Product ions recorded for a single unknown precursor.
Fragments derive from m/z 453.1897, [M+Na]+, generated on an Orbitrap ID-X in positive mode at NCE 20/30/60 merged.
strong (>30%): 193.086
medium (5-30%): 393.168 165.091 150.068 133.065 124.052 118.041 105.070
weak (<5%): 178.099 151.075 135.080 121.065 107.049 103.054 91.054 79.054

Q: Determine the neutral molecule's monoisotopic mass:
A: 430.1992
Q: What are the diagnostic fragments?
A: 107.049 = hydroxybenzyl
Q: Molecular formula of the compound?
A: C24H30O7
Q: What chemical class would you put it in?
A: Benzenoids > Benzene and substituted derivatives > Benzyloxycarbonyls
Q: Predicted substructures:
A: ester; methoxy; benzene ring
Q: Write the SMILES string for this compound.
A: c1(OC)cc(C(OC(C)=O)C(C)Oc2c(OC)cc(CC=C)cc2OC)ccc1OC
Q: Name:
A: Maceneolignan H
